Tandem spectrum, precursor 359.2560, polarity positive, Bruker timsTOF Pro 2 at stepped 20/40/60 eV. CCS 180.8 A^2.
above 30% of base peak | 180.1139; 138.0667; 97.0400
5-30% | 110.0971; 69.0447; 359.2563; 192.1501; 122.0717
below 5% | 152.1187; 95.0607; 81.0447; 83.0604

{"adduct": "[M+H]+", "formula": "C19H30N6O", "smiles": "CC(C)Oc1nccnc1N(C)CC1CCCN(C)C1c1cncn1C"}
